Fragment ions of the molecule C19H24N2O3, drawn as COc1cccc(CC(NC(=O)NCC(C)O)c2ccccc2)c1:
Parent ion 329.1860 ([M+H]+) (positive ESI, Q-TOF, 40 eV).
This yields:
* 179.0859|100 <C14H11+>
* 117.0705|94 <C9H9+>
* 196.0889|88 <C14H12O+>
* 91.0547|87 <C7H7+>
* 178.0783|65 <C14H10+>
* 129.0705|63
* 211.1122|54 <C15H15O+>
* 76.0770|54 <C3H10NO+>
* 105.0702|49 <C8H9+>
* 103.0548|42 <C8H7+>
* 141.0704|38
* 133.0653|29 <C9H9O+>
* 195.0814|27 <C14H11O+>
* 165.0710|24 <C13H9+>
* 181.0656|23
* 155.0862|22
